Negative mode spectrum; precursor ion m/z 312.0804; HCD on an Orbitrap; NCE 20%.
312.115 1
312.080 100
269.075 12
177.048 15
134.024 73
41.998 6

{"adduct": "[M-H]-", "formula": "C16H15N3O2S", "precursor_ion": "C16H14N3O2S-", "fragments": "269.075 C15H13N2OS-, 177.048 C9H9N2S-, 134.024 C7H4NO2-", "neutral_losses": "CHNO (isocyanic acid) to 269.075", "diagnostic_ions": "41.998 = cyanate", "smiles": "Cc1cc(C)c2c(N)c(C(=O)Nc3cccc(O)c3)sc2n1"}
